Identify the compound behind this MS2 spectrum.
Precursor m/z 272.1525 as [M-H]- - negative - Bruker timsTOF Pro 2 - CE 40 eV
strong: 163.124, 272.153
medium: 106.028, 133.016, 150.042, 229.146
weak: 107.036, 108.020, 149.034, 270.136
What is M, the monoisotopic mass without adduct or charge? 273.1590
Which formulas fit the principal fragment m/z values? 150.042 C5H4N5O-, 133.016 C5HN4O-
Fragment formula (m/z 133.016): C5HN4O-
Seeing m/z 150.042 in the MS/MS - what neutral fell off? C9H14
Formula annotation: C14H19N5O
Candidate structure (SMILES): O=c1nc(NCC2CC3CCC2CC3)[nH]c2[nH]ncc12
